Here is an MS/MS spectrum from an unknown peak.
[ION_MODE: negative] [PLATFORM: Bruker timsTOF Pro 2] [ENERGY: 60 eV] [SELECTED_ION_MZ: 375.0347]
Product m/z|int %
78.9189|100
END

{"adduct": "[M-H]-", "formula": "C17H17BrN2O3", "groups": "carboxylic acid, amide, benzene ring, pyrrolidine, aryl bromide", "smiles": "Cn1c(C(=O)N2CCC(C(=O)O)C2)ccc1-c1cccc(Br)c1"}
